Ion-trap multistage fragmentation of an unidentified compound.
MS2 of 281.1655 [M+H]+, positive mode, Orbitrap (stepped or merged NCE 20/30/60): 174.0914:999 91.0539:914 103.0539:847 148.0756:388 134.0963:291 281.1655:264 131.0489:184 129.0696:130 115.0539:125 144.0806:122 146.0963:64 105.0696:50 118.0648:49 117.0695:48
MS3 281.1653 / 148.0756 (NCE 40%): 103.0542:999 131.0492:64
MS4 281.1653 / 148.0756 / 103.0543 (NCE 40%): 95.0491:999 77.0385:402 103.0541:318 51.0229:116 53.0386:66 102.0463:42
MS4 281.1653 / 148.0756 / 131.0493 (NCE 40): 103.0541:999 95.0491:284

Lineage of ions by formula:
C18H21N2O+, minus C9H11N gives C9H10NO+, minus CH3NO gives C8H7+
C18H21N2O+, minus C9H11N gives C9H10NO+, minus H3N gives C9H7O+
Molecular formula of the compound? C18H20N2O. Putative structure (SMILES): NCCN(Cc1ccccc1)C(=O)C1Cc2ccccc21.
